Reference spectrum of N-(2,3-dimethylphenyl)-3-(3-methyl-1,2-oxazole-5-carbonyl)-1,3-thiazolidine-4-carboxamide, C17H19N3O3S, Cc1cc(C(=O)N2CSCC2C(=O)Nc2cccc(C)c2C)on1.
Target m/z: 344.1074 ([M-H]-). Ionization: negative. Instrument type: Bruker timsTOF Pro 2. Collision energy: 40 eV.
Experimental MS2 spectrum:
| m/z | rel. int. |
|---|---|
| 84.9761 | 999 |
| 120.0820 | 517 |
| 151.0505 | 48 |
| 169.0079 | 46 |
| 206.0646 | 903 |
| 215.0832 | 348 |
